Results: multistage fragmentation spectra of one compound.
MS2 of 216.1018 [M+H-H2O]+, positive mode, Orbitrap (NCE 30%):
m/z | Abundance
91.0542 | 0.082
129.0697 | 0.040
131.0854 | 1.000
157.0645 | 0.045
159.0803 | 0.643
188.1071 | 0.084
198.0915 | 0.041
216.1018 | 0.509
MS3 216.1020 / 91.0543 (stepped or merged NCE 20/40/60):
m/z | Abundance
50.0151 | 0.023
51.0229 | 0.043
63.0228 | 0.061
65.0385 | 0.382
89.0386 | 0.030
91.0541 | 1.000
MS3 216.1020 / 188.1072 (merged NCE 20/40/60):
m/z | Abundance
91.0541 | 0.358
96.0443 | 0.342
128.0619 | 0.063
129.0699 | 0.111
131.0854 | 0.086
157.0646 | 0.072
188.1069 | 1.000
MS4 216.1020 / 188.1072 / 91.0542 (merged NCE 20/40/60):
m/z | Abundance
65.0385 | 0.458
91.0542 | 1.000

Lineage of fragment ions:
C13H14NO2+, minus C6H7NO2 gives C7H7+
C13H14NO2+, minus CO gives C12H14NO+, minus C5H7NO gives C7H7+
1. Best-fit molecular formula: C13H15NO3
2. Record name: 3-benzyl-1-methyl-2-oxopyrrolidine-3-carboxylic acid
3. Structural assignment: CN1CCC(Cc2ccccc2)(C(=O)O)C1=O
